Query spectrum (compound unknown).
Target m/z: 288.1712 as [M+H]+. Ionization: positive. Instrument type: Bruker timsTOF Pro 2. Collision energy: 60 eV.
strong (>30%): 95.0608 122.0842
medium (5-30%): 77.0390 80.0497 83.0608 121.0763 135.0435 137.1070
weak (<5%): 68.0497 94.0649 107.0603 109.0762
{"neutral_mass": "287.1634", "precursor_ion": "C16H22N3O2+", "fragments": "122.0842 C7H10N2+, 121.0763 C7H9N2+, 95.0608 C5H7N2+", "diagnostic_ions": "77.0390 = phenyl", "formula": "C16H21N3O2", "rdbe": "8", "groups": "secondary amine; benzene ring; pyrazole", "smiles": "CC(C)(C)c1n[nH]cc1CNCc1cccc2c1OCO2"}
